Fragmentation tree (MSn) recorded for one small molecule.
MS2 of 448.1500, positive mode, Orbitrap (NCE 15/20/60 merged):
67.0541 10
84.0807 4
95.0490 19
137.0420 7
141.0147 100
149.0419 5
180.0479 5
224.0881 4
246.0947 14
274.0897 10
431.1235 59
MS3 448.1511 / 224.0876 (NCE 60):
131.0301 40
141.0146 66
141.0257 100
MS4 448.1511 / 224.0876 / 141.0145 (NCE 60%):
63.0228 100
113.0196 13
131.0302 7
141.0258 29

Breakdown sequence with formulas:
C22H24F2N3O3S+, minus C10H12N2O2S gives C12H12F2NO+, minus C5H9N gives C7H3F2O+
1. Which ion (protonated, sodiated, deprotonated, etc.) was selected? [M+H]+
2. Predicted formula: C22H23F2N3O3S
3. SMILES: NC(=O)c1c(NC(=O)C2CCCN(C(=O)c3cc(F)cc(F)c3)C2)sc2c1CCCC2
4. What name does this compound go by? N-(3-carbamoyl-4,5,6,7-tetrahydro-1-benzothiophen-2-yl)-1-(3,5-difluorobenzoyl)piperidine-3-carboxamide
